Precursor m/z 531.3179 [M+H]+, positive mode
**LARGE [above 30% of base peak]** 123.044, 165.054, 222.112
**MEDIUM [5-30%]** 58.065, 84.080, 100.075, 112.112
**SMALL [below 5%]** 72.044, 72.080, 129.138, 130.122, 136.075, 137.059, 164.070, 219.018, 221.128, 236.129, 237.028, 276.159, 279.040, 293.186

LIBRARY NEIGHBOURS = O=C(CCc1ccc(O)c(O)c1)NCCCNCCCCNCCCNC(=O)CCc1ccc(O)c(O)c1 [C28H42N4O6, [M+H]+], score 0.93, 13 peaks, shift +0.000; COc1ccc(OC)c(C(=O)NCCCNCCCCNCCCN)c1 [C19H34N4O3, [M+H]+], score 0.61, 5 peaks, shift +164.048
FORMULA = C28H42N4O6
NP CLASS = Alkaloids; Ornithine alkaloids; Polyamines
GROUPS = amide, phenol, primary amine, secondary amine, benzene ring
SMILES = NCCCN(CCCCNCCCNC(=O)CCc1ccc(O)c(O)c1)C(=O)CCc1ccc(O)c(O)c1
NAME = Kukoamine B
INSTRUMENT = Orbitrap ID-X
COLLISION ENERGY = 60% (normalized)
